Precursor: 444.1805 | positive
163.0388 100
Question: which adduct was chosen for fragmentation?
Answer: [M+H]+
Question: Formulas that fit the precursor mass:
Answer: C27H25NO5 (-0.1 ppm), C12H23F6N7O4 (+3.7 ppm), C14H29F4N3O6S (+4.3 ppm); 86 CHNOPSFCl formulas within 5 ppm
Question: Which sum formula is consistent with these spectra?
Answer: C27H25NO5
Question: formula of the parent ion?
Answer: C27H26NO5+
Question: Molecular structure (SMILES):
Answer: C(c1cc(C)ccc1C)N1C(=O)C(O)(CC(=O)c2ccc3c(c2)OCCO3)c2ccccc21
Question: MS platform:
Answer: Orbitrap ID-X
Question: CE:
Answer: 15% (normalized)
